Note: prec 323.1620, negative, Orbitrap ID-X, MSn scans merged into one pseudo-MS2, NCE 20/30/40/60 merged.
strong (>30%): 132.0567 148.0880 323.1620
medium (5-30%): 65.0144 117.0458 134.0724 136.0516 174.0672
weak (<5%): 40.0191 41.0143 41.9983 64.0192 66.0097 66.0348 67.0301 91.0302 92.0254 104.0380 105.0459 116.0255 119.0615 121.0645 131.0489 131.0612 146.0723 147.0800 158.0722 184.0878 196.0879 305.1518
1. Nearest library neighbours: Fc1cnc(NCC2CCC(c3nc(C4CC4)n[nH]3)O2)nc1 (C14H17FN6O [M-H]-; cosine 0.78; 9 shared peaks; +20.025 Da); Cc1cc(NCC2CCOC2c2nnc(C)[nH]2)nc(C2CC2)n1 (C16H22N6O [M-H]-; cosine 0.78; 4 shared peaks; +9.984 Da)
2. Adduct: [M-H]-
3. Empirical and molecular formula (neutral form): C17H20N6O
4. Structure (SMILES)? Cc1cc(NCC2CCC(c3nc(C4CC4)n[nH]3)O2)c(C#N)cn1
